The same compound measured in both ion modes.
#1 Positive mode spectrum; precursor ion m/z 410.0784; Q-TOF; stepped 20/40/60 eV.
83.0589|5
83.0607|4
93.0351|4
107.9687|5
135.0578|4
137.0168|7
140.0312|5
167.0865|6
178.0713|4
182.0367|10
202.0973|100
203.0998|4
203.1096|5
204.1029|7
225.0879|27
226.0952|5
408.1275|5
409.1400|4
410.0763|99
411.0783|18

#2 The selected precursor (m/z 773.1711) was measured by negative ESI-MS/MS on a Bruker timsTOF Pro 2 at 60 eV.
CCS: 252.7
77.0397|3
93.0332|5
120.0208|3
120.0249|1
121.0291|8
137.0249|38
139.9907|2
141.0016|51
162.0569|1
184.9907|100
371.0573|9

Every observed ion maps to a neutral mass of 387.0892 from 410.0784 as [M+Na]+; 387.0892 from 773.1711 as [2M-H]-.
Give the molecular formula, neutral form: C18H17N3O5S
Give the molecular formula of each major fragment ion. from the [2M-H]- precursor, 184.9907 C7H5O4S-; 141.0016 C6H5O2S-; 121.0291 C7H5O2-; 93.0332 C6H5O-
Translate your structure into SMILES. Cc1c(NS(=O)(=O)c2ccc(C(=O)O)cc2)c(=O)n(-c2ccccc2)n1C
